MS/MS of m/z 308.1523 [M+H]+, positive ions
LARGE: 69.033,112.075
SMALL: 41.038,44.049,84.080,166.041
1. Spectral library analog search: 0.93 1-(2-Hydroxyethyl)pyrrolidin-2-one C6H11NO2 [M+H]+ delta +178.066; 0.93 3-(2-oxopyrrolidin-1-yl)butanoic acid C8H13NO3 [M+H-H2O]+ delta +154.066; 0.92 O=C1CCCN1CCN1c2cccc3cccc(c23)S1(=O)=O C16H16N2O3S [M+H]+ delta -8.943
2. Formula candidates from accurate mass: C15H22N3O2P (+0.2 ppm), C16H22ClN3O (-0.4 ppm), C14H18FN5O2 (+1.9 ppm), C11H22ClF4N3 (+3.9 ppm); 11 CHNOPSFCl formulas within 5 ppm
3. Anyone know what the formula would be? C16H22ClN3O
4. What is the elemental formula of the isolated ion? C16H23ClN3O+
5. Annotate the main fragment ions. 112.075 C6H10NO+; 69.033 C4H5O+; 44.049 C2H6N+; 41.038 C3H5+
6. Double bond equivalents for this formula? 7
7. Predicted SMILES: O=C(NCCN1CCN(c2ccc(Cl)cc2)CC1)C1CC1
8. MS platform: Orbitrap ID-X
9. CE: NCE 60
